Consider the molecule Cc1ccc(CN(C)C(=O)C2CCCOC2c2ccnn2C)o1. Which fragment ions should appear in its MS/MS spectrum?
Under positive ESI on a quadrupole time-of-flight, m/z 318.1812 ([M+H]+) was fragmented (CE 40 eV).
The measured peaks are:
193.0986 43
175.0873 48
167.1188 73
165.1033 91
149.1082 49
137.0721 86
124.0765 78
121.0763 21
108.0817 25
95.0497 1000
CCS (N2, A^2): 172.6
